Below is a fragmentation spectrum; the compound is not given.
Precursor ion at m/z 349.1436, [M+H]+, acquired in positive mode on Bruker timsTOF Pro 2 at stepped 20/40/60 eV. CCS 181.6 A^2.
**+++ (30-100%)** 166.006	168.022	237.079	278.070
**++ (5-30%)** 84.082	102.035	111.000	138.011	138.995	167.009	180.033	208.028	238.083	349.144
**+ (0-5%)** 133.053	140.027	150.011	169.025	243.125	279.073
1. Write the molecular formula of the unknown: C17H21ClN4O2
2. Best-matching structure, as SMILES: CC(C)c1nc(CNc2ccc(Cl)cc2C(=O)N2CCCC2)no1
